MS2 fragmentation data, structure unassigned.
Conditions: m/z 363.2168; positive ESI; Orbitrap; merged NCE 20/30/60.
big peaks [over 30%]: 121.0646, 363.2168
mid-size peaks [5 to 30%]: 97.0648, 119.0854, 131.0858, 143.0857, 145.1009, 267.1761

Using [M+H]+, the arithmetic 363.2168 - 1.0073 gives 362.2095 Da for M.
We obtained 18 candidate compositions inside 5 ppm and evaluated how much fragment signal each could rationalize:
C21H30O5 +0.6 ppm, 91%
C12H24F2N10O -2.0 ppm, 80%
C22H26N4O -3.1 ppm, 91%
C22H31FOS +4.3 ppm, 91%
Tied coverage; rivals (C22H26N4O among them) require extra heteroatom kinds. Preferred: C21H30O5, +0.6 ppm, RDBE 7.
Identify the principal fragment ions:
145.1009 C11H13+, loss of C10H18O5
143.0857 C11H11+, loss of C10H20O5
131.0858 C10H11+, loss of C11H20O5
121.0646 C8H9O+, loss of C13H22O4
119.0854 C9H11+, loss of C12H20O5
97.0648 C6H9O+, loss of C15H22O4
Observed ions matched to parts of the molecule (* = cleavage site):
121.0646 *CC1=CC(=O)CCC1(*)C
It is hydrocortisone, C21H30O5; SMILES string CC12CCC(=O)C=C1CCC1C2C(O)CC2(C)C1CCC2(O)C(=O)CO.
Note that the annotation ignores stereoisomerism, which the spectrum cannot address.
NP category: Terpenoids / Steroids / Pregnane steroids
What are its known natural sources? Homo sapiens
